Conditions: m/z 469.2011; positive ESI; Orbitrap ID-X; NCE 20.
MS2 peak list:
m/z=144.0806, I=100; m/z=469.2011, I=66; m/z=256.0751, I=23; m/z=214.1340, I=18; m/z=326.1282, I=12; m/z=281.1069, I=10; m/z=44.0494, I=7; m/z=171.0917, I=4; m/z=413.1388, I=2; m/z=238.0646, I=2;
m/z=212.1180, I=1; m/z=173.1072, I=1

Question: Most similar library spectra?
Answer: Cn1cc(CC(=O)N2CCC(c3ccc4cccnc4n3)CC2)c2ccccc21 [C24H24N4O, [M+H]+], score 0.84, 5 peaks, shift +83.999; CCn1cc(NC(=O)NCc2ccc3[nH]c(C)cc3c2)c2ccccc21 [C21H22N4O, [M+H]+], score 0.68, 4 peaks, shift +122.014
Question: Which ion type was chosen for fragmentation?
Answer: [M+H]+
Question: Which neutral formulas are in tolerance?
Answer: C30H28O5 (+0.3 ppm), C23H28N6O3S (-1.1 ppm), C18H31F2N4O6P (-2.4 ppm), C18H37ClF3N2O2PS (-3.4 ppm), C21H27F3N6OS (+4.1 ppm); 124 CHNOPSFCl formulas within 5 ppm
Question: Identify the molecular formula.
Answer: C23H28N6O3S
Question: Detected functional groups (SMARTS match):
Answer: amide; sulfonamide; benzene ring; indole
Question: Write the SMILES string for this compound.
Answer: CCC(C)n1nnc2cc(S(=O)(=O)N(C)CC(=O)NCCc3c[nH]c4ccccc34)ccc21
